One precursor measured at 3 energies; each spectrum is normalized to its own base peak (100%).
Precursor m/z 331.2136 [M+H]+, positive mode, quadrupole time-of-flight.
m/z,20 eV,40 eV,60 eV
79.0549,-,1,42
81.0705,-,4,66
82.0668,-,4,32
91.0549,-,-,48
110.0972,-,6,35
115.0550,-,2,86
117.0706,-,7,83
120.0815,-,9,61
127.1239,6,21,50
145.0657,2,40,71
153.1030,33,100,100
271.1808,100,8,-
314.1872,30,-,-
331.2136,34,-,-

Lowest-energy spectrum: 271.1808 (C17H23N2O+) on top. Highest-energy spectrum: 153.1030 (C8H13N2O+) on top.
Interpreted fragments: 314.1872 C18H24N3O2+; 271.1808 C17H23N2O+; 153.1030 C8H13N2O+; 145.0657 C10H9O+; 127.1239 C7H15N2+; 120.0815 C8H10N+; 117.0706 C9H9+; 115.0550 C9H7+. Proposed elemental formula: C18H26N4O2. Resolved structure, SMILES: Cc1ccccc1C(CC(=O)N1C2CCNCC1CC2)NC(N)=O. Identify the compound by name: (3-{3,9-diazabicyclo[4.2.1]nonan-9-yl}-1-(2-methylphenyl)-3-oxopropyl)urea.
